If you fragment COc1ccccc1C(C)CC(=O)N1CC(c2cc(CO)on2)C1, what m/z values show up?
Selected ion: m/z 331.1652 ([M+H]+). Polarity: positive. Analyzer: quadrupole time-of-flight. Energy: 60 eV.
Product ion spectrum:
**Intense (above 30% of base peak)** 105.071 [C8H9+],135.081 [C9H11O+],79.054 [C6H7+],103.055 [C8H7+],77.039 [C6H5+]
**Moderate (5-30%)** 126.056 [C6H8NO2+],120.057 [C8H8O+],91.055 [C7H7+],80.052
**Faint (below 5%)** 108.045 [C6H6NO+],121.065 [C8H9O+],95.061 [C5H7N2+]
Ion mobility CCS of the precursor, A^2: 182.9
